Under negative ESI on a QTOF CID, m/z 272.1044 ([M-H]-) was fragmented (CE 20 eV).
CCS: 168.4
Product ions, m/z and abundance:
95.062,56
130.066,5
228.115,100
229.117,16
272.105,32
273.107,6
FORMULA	C14H15N3O3
FRAGMENTS	228.115 C13H14N3O-; 95.062 C5H7N2-
NEUTRAL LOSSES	CO2 (carbon dioxide) to 228.115
SMILES	CCc1cc(C(=O)Nc2ccc(C)c(C(=O)O)c2)n[nH]1
